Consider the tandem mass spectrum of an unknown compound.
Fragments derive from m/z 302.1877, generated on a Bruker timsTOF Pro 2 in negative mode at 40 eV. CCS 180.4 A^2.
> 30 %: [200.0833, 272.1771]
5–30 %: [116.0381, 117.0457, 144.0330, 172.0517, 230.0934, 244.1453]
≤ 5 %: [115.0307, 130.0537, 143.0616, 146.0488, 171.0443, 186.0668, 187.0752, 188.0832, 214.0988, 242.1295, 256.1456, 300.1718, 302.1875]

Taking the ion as [M-H]-, the neutral mass is 302.1877 + 1.0073 = 303.1950 Da.
With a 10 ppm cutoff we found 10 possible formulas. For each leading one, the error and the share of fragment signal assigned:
C17H25N3O2 +1.0 ppm, 97%
C12H26ClN7 +3.8 ppm, 23%
C10H22FN9O +6.1 ppm, 36%
Most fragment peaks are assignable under C17H25N3O2, so it is kept (+1.0 ppm, RDBE 7).
Fragment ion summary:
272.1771 C16H22N3O-, loss of formaldehyde (CH2O)
244.1453 C14H18N3O-, loss of C3H6O
230.0934 C12H12N3O2-, loss of C5H12
200.0833 C11H10N3O-, loss of C6H14O
186.0668 C10H8N3O-, loss of C7H16O
172.0517 C9H6N3O-, loss of C8H18O
144.0330 C8H4N2O-, loss of C9H20NO
117.0457 C7H5N2-, loss of C10H19NO2
116.0381 C7H4N2-, loss of C10H20NO2
Structural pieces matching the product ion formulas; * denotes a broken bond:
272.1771 *c1nc2cc(C(=O)N(CC)CC(CC)CC)ccc2[nH]1
230.0934 *CN(CC)C(=O)c1ccc2[nH]c(CO)nc2c1
186.0668 *c1nc2cc(C(=O)N(*)CC)ccc2[nH]1
144.0330 *C(=O)c1ccc2[nH]c(*)nc2c1
Correct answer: CCC(CC)CN(CC)C(=O)c1ccc2[nH]c(CO)nc2c1 with formula C17H25N3O2
